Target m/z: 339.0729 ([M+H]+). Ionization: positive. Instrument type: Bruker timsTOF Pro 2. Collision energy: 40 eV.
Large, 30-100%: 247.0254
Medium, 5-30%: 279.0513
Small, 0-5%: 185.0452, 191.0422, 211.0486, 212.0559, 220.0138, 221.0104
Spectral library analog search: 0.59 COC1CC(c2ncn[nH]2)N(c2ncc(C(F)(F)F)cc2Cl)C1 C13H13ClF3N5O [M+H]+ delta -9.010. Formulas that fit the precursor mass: C13H14ClF3N2O3 (+3.3 ppm), C10H20F2O6S2 (-3.9 ppm), C12H22Cl2F2O2S (-8.7 ppm); 110 CHNOPSFCl formulas within 10 ppm. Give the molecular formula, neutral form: C13H14ClF3N2O3. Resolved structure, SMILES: COC(=O)C1CC(OC)CN1c1ncc(C(F)(F)F)cc1Cl.
